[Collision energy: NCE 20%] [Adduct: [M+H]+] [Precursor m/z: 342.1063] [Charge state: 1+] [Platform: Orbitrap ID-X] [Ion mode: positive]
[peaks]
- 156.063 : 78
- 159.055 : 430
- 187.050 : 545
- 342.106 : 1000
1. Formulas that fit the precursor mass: C15H14F3N3O3 (+0.9 ppm), C12H19Cl2F2N5 (+1.4 ppm), C11H13F2N9S (+2.2 ppm), C12H24ClN3O2S2 (-2.4 ppm); 40 CHNOPSFCl formulas within 5 ppm
2. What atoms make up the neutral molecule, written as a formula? C15H14F3N3O3
3. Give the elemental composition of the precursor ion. C15H15F3N3O3+
4. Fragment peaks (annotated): 187.050 C10H7N2O2+; 159.055 C9H7N2O+; 156.063 C5H9F3NO+
5. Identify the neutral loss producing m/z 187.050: C5H8F3NO
6. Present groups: amide; benzene ring; morpholine; trifluoromethyl
7. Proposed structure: O=C(Cc1n[nH]c(=O)c2ccccc12)N1CCOC(C(F)(F)F)C1
